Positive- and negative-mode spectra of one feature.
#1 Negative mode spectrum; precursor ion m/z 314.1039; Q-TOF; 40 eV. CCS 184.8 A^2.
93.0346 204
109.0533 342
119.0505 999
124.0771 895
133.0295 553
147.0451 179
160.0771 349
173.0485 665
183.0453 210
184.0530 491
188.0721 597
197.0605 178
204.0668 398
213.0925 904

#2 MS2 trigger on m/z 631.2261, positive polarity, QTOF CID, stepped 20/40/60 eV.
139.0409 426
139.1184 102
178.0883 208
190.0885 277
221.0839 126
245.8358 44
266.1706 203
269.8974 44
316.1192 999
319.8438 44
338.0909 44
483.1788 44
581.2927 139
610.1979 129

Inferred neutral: 315.1112 from 314.1039 as [M-H]-; 315.1094 from 631.2261 as [2M+H]+
formula	C17H17NO5
fragments	from the [2M+H]+ precursor, 316.1192 C17H18NO5+; 221.0839 C15H11NO+; 139.0409 C7H7O3+
smiles	Cc1oc(CN(C)C(=O)C2COc3ccccc32)cc1C(=O)O
